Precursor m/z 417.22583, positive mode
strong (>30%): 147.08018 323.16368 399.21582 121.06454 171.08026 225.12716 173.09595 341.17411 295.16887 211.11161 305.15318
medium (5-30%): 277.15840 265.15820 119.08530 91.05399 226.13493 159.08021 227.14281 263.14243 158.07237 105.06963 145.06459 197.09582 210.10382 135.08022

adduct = [M+H]+
candidate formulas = C22H31F3O4 (+2.7 ppm), C28H32OS (+2.8 ppm), C24H32O6 (-3.2 ppm), C18H30F2N6OS (+3.8 ppm), C22H32ClF3N2 (-4.9 ppm); 48 CHNOPSFCl formulas within 5 ppm
formula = C24H32O6
precursor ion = C24H33O6+
fragments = 399.21582 C24H31O5+; 323.16368 C21H23O3+; 147.08018 C10H11O+
class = Steroids and steroid derivatives / Hydroxysteroids
name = Desonide
smiles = CC1(C)OC2CC3C4CCC5=CC(=O)C=CC5(C)C4C(O)CC3(C)C2(C(=O)CO)O1
instrument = Orbitrap ID-X
collision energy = merged NCE 15/20/30/60
